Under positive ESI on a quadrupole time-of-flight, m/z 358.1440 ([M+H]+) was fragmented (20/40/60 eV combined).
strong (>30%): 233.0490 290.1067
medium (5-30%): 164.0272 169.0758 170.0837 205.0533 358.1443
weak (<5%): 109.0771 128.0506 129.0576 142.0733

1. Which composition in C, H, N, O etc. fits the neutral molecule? C18H20ClN5O
2. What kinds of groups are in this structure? amide; benzene ring; pyrazole; aryl chloride
3. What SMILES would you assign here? C(CNC(=O)c1ccc(-n2nc(C)c(Cl)c2C)cc1)Cn1cccn1
